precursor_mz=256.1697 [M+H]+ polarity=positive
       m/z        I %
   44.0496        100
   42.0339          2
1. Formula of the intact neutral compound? C17H21NO
2. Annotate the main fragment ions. 44.0496 C2H6N+
3. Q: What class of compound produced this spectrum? Benzenoids > Phenol ethers
4. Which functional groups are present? secondary amine; benzene ring
5. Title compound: Atomoxetine
6. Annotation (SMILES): CNCCC(Oc1ccccc1C)c1ccccc1
7. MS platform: Orbitrap ID-X
8. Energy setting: 20% (normalized)
